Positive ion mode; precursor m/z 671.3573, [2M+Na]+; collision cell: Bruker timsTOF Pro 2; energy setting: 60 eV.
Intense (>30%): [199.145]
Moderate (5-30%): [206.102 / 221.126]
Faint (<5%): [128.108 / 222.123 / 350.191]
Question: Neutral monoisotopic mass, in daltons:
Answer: 324.1849
Question: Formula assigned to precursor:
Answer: C34H50F2N4NaO6+
Question: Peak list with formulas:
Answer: 221.126 C10H18N2NaO2+, 199.145 C10H19N2O2+, 128.108 C7H14NO+
Question: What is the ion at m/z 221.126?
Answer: C10H18N2NaO2+
Question: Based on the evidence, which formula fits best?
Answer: C17H25FN2O3
Question: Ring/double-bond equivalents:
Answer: 6
Question: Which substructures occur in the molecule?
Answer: amide; methoxy; tertiary amine; benzene ring; pyrrolidine; aryl fluoride
Question: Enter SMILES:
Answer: COC1CC(CN(C)C(=O)COc2cc(C)ccc2F)N(C)C1
